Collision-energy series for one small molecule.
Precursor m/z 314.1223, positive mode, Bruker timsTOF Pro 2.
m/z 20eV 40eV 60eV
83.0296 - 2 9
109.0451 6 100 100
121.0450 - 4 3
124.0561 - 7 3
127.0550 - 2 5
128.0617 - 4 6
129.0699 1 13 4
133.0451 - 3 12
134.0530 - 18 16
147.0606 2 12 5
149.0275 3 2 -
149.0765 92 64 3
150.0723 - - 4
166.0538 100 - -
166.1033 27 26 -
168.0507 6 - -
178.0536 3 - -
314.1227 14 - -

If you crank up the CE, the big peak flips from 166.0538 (C5H12NO3S+) to 109.0451 (C7H6F+).
Which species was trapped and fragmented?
[M+H]+
MS2 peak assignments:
166.1033 C10H13FN+; 166.0538 C5H12NO3S+; 149.0765 C10H10F+; 147.0606 C10H8F+; 134.0530 C9H7F+; 133.0451 C9H6F+; 129.0699 C10H9+; 109.0451 C7H6F+
Suggest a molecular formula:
C15H20FNO3S
What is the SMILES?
CCCS(=O)(=O)CC(=O)NCC1(c2cccc(F)c2)CC1
